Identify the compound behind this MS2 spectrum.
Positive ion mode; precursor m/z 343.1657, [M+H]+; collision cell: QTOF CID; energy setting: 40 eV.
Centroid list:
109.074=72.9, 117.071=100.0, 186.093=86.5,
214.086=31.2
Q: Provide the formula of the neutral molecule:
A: C19H22N2O4
Q: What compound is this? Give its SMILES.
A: O=C(O)C1CCCN(C(=O)CCCc2ncc(-c3ccccc3)o2)C1
Q: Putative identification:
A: 1-[4-(5-phenyl-1,3-oxazol-2-yl)butanoyl]piperidine-3-carboxylic acid
